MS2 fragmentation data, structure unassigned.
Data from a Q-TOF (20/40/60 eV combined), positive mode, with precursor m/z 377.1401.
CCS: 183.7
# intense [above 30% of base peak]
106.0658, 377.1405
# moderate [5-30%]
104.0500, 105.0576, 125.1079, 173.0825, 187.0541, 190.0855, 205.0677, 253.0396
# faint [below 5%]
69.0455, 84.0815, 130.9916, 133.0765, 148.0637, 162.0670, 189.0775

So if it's [M+H]+, the molecule itself is 377.1401 - 1.0073 = 376.1328 Da.
Taking C16H20N6O3S from the 121 candidates at 10 ppm (+2.8 ppm error, RDBE 10).
Candidate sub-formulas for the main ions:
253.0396 C9H9N4O3S+, loss of C7H12N2
189.0775 C9H9N4O+, loss of C7H12N2O2S
173.0825 C9H9N4+, loss of C7H12N2O3S
162.0670 C8H8N3O+, loss of C8H13N3O2S
130.9916 C3H3N2O2S+, loss of C13H18N4O
125.1079 C7H13N2+, loss of C9H8N4O3S
106.0658 C7H8N+, loss of C9H13N5O3S
105.0576 C7H7N+, loss of C9H14N5O3S
104.0500 C7H6N+, loss of C9H15N5O3S
These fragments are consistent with N-[2-methyl-3-(5-oxo-4,5-dihydro-1H-1,2,4-triazol-4-yl)phenyl]-1-(2-methylpropyl)-1H-imidazole-4-sulfonamide, C16H20N6O3S (Cc1c(NS(=O)(=O)c2cn(CC(C)C)cn2)cccc1-n1cn[nH]c1=O).
